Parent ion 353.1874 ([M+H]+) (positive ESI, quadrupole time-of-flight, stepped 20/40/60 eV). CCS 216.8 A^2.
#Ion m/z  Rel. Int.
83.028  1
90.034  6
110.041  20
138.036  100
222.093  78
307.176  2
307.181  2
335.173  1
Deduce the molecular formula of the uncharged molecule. C18H25FN2O4
Write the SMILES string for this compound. OC(=O)C(CC(C)C)NC(=O)c1ccc(NC(=O)CC(C)C)c(F)c1
